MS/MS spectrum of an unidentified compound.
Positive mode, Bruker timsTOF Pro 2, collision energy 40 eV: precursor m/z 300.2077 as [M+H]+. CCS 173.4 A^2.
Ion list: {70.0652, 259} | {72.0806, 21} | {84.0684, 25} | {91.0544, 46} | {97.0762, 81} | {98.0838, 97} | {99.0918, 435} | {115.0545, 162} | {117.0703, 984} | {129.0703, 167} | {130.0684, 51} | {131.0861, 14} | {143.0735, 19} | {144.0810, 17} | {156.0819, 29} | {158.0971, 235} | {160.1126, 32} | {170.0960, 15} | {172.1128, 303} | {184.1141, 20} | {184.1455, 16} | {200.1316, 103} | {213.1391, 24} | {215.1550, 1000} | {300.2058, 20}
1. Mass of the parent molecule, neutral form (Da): 299.1998
2. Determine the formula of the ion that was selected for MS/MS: C18H26N3O+
3. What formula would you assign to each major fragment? 215.1550 C14H19N2+, 117.0703 C9H9+, 99.0918 C5H11N2+
4. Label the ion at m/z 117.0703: C9H9+
5. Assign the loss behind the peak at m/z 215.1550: C4H7NO
6. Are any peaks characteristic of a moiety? 91.0544 = benzyl/tropylium
7. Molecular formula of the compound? C18H25N3O
8. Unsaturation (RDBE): 8
9. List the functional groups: amide, tertiary amine, benzene ring, piperazine
10. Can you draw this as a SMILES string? O=C(CN1CCN(C2Cc3ccccc3C2)CC1)NC1CC1
11. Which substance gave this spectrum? N-cyclopropyl-2-[4-(2,3-dihydro-1H-inden-2-yl)piperazin-1-yl]acetamide
